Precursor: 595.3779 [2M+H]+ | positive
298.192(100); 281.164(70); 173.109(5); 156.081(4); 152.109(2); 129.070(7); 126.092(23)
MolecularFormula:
C18H23N3O
Proposed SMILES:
CC1(C)NC(=O)CCC1NC1CC(C#N)(c2ccccc2)C1
Instrument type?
Bruker timsTOF Pro 2
Collision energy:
20/40/60 eV combined
Collision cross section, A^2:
243.6
